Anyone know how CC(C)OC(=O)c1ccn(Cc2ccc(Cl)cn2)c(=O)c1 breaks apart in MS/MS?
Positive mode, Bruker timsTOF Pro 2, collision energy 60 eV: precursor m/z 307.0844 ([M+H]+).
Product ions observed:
<72.9838, 13>|<90.0339, 74> C6H4N+|<91.0415, 34> C6H5N+|<98.9997, 54>|<126.0108, 100> C6H5ClN+
Ion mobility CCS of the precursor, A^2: 172.7
